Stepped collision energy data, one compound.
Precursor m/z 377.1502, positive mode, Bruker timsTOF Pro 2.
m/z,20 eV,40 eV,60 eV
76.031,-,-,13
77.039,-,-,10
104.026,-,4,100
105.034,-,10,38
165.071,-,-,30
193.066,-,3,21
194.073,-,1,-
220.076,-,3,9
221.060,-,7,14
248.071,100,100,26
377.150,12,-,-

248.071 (C16H10NO2+) dominates at low energy and 104.026 (C7H4O+) at high energy.
Ion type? [M+H]+
Fragment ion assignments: 248.071 C16H10NO2+, 105.034 C7H5O+, 104.026 C7H4O+, 76.031 C6H4+
Elemental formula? C22H20N2O4
Top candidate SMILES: c1cccc(-c2ncc(-c3ccccc3)o2)c1C(=O)N1CCC(C(=O)O)CC1
